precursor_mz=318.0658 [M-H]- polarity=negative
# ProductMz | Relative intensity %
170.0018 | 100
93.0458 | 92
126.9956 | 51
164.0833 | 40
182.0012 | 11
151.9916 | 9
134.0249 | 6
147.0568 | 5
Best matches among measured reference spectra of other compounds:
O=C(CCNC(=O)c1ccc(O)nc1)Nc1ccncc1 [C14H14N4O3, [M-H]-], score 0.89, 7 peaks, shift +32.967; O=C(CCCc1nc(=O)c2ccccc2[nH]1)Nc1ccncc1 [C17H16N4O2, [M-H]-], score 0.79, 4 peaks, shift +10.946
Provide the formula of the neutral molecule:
C15H14ClN3O3
Annotated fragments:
170.0018 C7H5ClNO2-, 126.9956 C6H4ClO-, 93.0458 C5H5N2-
Canonical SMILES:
c1(C(=O)NCCC(=O)Nc2ccncc2)ccc(O)c(Cl)c1
Instrument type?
Bruker timsTOF Pro 2
Energy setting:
40 eV
Collision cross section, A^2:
179.3
